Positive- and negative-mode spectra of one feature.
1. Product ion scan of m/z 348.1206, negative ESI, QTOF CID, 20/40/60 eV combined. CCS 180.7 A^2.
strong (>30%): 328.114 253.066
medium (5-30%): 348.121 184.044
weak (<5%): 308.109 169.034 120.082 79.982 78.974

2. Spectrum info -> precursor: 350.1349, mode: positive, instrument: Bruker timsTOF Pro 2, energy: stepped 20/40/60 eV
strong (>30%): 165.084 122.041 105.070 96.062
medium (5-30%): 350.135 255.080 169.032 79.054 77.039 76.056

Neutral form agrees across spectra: 349.1279 from 348.1206 as [M-H]-, 349.1276 from 350.1349 as [M+H]+.
Formula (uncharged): C14H21F2N3O3S. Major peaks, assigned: from the [M+H]+ precursor, 255.080 C11H15N2O3S+, 165.084 C6H11F2N2O+, 122.041 C4H6F2NO+, 105.070 C8H9+, 96.062 C3H8F2N+. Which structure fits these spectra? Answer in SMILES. Cc1ccc(C)c(S(=O)(=O)NCCNC(=O)N(C)CC(F)F)c1.
